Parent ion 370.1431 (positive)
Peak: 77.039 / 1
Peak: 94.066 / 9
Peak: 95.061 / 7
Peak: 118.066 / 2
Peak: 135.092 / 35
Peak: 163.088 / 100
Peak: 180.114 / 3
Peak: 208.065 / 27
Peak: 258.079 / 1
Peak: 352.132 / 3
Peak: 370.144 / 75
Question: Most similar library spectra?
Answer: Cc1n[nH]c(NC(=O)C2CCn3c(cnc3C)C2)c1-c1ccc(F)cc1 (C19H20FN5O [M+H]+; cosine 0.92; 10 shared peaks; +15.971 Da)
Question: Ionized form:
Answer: [M+H]+
Question: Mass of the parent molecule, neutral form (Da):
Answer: 369.1356
Question: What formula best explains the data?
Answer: C19H20ClN5O
Question: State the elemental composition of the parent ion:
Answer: C19H21ClN5O+
Question: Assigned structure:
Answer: Cc1[nH]nc(NC(=O)C2CCn3c(cnc3C)C2)c1-c1ccc(Cl)cc1
Question: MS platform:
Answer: Bruker timsTOF Pro 2
Question: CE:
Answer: 40 eV
Question: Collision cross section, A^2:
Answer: 191.4
